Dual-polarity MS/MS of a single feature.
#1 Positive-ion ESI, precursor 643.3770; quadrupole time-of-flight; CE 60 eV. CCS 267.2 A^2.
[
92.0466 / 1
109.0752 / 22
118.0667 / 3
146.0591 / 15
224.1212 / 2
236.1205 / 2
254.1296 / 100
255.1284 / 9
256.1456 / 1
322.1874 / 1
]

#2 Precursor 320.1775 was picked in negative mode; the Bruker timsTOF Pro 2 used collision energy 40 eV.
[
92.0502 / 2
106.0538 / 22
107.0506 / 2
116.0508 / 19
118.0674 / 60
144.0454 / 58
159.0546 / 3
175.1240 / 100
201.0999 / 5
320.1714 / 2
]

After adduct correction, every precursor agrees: 321.1849 from 643.3770 as [2M+H]+; 321.1848 from 320.1775 as [M-H]-.
Q: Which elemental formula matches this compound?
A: C20H23N3O
Q: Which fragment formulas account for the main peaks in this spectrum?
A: from the [M-H]- precursor, 175.1240 C11H15N2-; 144.0454 C9H6NO-; 118.0674 C8H8N-; 116.0508 C8H6N-; 106.0538 C6H6N2-
Q: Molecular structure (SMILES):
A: O=C(Nc1cccc(NC2CCCC2)c1)C1CC1c1cccnc1
